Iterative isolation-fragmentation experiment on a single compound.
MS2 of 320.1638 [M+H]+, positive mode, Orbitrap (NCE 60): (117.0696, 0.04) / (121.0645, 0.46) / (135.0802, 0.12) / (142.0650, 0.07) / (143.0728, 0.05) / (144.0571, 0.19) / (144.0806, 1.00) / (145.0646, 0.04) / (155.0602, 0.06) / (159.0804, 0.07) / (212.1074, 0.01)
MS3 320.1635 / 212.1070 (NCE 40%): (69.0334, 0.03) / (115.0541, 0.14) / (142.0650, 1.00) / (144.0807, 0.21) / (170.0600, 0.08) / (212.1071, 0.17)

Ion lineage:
C21H22NO2+, minus C7H8O gives C14H14NO+
Formula: C21H21NO2
Smiles: COc1ccc(CCCC(=O)Nc2ccc3ccccc3c2)cc1
